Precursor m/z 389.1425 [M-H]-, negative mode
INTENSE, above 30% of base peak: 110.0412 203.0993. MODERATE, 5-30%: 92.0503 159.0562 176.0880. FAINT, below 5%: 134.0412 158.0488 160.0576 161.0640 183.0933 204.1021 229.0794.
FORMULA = C22H19FN4O2
NAME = 1-(4-fluorophenyl)-N-[4-(1,3-oxazol-5-yl)phenyl]-5-(propan-2-yl)-1H-pyrazole-4-carboxamide
SMILES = CC(C)c1c(C(=O)Nc2ccc(-c3cnco3)cc2)cnn1-c1ccc(F)cc1
INSTRUMENT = Bruker timsTOF Pro 2
COLLISION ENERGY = 40 eV
CCS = 202.7
